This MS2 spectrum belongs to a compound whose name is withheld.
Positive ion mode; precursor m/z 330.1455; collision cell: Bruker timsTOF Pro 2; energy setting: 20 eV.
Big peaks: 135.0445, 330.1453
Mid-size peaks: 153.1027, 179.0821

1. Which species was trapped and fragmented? [M+H]+
2. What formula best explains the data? C17H19N3O4
3. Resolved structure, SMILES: Cn1ccnc1C1OCCC1C(=O)NCc1ccc2c(c1)OCO2
